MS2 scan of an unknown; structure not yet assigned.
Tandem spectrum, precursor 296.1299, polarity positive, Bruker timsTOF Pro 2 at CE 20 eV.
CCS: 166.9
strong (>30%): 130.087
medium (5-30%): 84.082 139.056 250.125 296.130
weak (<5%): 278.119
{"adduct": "[M+H]+", "formula": "C15H18FNO4", "smiles": "COc1ccc(CC(=O)N2CCCCC2C(=O)O)cc1F"}
